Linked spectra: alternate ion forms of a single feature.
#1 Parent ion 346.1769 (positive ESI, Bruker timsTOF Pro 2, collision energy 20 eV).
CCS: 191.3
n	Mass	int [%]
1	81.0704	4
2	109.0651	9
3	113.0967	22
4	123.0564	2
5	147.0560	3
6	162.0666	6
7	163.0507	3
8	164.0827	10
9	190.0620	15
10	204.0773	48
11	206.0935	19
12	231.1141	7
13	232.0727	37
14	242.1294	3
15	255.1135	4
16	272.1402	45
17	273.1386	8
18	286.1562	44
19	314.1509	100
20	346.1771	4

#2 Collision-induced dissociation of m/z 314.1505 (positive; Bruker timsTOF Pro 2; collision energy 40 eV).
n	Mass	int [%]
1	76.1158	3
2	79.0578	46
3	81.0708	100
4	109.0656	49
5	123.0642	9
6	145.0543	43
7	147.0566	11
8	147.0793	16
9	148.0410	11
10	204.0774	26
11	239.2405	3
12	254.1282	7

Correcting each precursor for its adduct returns 345.1696 from 346.1769 as [M+H]+, 345.1694 from 314.1505 as [M+H-CH3OH]+.
{"formula": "C18H23N3O4", "fragments": "from the [M+H]+ precursor, 314.1509 C17H20N3O3+, 286.1562 C16H20N3O2+, 272.1402 C15H18N3O2+, 232.0727 C11H10N3O3+, 204.0773 C10H10N3O2+", "smiles": "COC1(C(=O)Nc2ccc(OCc3noc(C)n3)cc2)CCCCC1"}
